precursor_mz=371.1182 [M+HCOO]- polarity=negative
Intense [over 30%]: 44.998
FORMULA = C17H18N4OS
GROUPS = alcohol, thioether, benzene ring, pyridine
SMILES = c1(SCc2ccccc2)nnc(-c2cccnc2)n1CCCO
NAME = 3-[3-(benzylsulfanyl)-5-(3-pyridinyl)-4H-1,2,4-triazol-4-yl]-1-propanol
INSTRUMENT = Orbitrap ID-X
COLLISION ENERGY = NCE 60%
